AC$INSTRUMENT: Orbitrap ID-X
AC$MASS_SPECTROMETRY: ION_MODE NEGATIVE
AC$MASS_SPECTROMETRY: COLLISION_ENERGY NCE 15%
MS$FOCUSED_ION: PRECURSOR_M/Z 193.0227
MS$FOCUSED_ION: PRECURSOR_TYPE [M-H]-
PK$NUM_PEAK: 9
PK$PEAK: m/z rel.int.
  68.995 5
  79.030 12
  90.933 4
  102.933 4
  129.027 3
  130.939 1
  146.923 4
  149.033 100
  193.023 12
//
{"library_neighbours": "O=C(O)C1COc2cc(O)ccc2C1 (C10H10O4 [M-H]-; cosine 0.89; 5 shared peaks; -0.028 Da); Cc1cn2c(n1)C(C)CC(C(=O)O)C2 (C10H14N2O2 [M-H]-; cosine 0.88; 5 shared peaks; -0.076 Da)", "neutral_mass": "194.0303", "formula": "C6H5F3N2O2", "rdbe": "4", "smiles": "Cn1nc(C(F)(F)F)cc1C(=O)O"}
